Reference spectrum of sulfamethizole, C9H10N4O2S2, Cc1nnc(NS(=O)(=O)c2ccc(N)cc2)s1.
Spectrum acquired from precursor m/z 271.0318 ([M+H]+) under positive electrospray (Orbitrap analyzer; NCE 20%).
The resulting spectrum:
       m/z     height annotation
================================
   92.0495          9     C6H6N+
  108.0444         12
  116.0277          3   C3H6N3S+
  156.0114        100  C6H6NO2S+
  271.0319          8 C9H11N4O2S2+
